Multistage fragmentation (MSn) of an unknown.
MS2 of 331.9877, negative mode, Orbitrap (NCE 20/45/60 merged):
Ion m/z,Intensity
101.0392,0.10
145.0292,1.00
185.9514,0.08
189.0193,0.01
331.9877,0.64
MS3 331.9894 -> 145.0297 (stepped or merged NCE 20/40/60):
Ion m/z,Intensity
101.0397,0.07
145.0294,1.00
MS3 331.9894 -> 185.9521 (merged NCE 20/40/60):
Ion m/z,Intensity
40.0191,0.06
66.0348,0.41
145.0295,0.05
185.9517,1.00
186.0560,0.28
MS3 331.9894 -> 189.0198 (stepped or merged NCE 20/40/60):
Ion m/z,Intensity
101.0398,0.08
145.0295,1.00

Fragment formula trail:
C16H8Cl2NO3- -(C7H3Cl2NO)-> C9H5O2-
C16H8Cl2NO3- -(C9H6O2)-> C7H2Cl2NO-
{"adduct": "[M-H]-", "formula": "C16H9Cl2NO3", "smiles": "c1c(Cl)cc(Cl)cc1NC(=O)c1cc(=O)c2ccccc2o1"}
